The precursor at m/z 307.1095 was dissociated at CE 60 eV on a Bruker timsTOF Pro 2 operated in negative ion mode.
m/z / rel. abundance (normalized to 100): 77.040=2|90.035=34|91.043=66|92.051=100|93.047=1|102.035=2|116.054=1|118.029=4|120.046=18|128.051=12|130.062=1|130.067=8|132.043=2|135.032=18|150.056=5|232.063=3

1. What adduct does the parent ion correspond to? [M-H]-
2. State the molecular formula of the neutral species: C18H16N2O3
3. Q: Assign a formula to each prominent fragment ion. 135.032 C7H5NO2-; 120.046 C7H6NO-; 92.051 C6H6N-; 91.043 C6H5N-; 90.035 C6H4N-
4. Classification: Benzenoids > Benzene and substituted derivatives
5. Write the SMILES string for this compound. COC(=O)c1ccccc1NC(=O)Cc1c[nH]c2ccccc12
